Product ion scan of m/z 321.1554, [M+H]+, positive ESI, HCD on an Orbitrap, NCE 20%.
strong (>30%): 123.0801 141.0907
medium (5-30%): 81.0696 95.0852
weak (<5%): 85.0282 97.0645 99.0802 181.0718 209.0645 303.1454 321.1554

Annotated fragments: 303.1454 C15H19N4O3+; 141.0907 C8H13O2+; 123.0801 C8H11O+; 97.0645 C6H9O+; 95.0852 C7H11+; 81.0696 C6H9+
What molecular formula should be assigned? C15H20N4O4
Structure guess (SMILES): Cn1ncc2c(=O)[nH]c(COC(=O)CCC3CCCCO3)nc21
